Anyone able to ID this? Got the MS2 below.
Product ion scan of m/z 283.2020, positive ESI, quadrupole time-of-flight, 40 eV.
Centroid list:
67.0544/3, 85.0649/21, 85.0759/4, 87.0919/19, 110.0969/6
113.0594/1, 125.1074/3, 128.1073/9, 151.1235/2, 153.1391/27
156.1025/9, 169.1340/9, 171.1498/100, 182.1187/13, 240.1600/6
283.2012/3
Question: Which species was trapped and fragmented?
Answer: [M+H]+
Question: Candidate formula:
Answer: C15H26N2O3
Question: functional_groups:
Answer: amide; alcohol; tertiary amine; piperazine
Question: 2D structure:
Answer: O=C(C1CCOCC1)N1CCN(C2CCCC2O)CC1
